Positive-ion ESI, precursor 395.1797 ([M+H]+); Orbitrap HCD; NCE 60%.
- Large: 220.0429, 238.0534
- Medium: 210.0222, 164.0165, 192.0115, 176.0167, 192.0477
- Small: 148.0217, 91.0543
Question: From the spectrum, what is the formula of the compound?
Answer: C23H26N2O2S
Question: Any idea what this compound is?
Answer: 3-(4-BENZYLPIPERIDINE-1-CARBONYL)-5-ETHYL-2-METHYL-4H,5H-THIENO[3,2-C]PYRIDIN-4-ONE
Question: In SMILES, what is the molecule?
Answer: CCn1ccc2sc(C)c(C(=O)N3CCC(Cc4ccccc4)CC3)c2c1=O
